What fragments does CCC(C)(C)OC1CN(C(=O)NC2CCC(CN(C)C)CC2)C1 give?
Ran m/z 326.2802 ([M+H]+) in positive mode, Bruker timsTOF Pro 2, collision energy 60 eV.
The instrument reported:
65.039	3	C5H5+
67.055	22	C5H7+
74.061	14	C3H8NO+
77.039	5	C6H5+
91.055	6	C7H7+
93.070	19	C7H9+
95.086	100	C7H11+
100.040	10	C4H6NO2+
117.066	9	C4H9N2O2+
138.092	3	C8H12NO+
140.144	4	C9H18N+
183.150	14	C10H19N2O+
CCS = 203.2
